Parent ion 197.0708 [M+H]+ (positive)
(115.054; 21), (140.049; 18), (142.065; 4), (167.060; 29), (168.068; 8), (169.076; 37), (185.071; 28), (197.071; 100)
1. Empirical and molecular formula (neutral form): C12H8N2O
2. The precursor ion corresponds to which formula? C12H9N2O+
3. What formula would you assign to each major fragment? 169.076 C11H9N2+, 168.068 C11H8N2+, 167.060 C11H7N2+
4. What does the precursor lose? CO (carbon monoxide) to 169.076, CH2O (formaldehyde) to 167.060
5. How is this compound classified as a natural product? Alkaloids > Tryptophan alkaloids
6. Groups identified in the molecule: aldehyde, benzene ring, pyridine, indole
7. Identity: 9H-pyrido[3,4-b]indole-1-carbaldehyde
8. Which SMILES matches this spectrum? O=Cc1nccc2c1[nH]c1ccccc12
9. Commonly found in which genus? Picrasma
10. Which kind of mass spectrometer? Orbitrap ID-X
11. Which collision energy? stepped or merged NCE 20/45/60
